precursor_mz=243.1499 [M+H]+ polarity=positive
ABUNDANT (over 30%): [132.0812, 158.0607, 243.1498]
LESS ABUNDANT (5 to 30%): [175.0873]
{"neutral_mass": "242.1419", "formula": "C15H18N2O", "smiles": "c1cccc2c(C(=O)NC3CCCC3)cn(C)c12", "instrument": "Bruker timsTOF Pro 2", "collision_energy": "20 eV", "ccs": "158.2"}
